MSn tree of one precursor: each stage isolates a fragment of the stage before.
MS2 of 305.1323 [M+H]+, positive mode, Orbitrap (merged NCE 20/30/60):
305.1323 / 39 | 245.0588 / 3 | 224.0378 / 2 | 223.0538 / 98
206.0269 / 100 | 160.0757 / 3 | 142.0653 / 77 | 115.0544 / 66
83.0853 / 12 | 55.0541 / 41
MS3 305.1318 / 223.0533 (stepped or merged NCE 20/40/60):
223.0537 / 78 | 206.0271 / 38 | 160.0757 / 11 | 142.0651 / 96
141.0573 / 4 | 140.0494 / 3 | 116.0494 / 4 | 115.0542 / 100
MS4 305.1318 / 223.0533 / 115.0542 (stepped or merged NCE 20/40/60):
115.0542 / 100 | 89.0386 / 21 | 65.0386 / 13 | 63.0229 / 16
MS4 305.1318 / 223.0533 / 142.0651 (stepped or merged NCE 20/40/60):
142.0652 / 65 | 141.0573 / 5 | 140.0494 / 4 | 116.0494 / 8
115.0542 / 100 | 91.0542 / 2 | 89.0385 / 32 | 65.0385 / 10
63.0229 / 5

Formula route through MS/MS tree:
C16H21N2O2S+, minus C6H10 gives C10H11N2O2S+, minus H3NO2S gives C10H8N+
Q: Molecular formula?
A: C16H20N2O2S
Q: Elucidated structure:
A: Cc1ccc2cccc(S(=O)(=O)NC(C)C3CCC3)c2n1
